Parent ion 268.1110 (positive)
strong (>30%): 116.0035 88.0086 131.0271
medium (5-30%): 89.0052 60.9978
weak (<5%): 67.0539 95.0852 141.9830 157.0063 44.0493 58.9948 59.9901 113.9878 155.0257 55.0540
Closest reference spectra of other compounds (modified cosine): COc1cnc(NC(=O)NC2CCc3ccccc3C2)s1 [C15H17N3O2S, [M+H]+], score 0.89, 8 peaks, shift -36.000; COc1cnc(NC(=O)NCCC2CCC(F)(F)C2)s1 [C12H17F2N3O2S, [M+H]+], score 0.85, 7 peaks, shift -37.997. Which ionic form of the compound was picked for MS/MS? [M+H]+. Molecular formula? C12H17N3O2S. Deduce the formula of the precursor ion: C12H18N3O2S+. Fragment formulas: 131.0271 C4H7N2OS+; 116.0035 C3H4N2OS+; 88.0086 C2H4N2S+. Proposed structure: COc1cnc(NC(=O)NCC2CC=CCC2)s1. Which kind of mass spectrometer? Orbitrap ID-X. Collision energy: 60% (normalized).
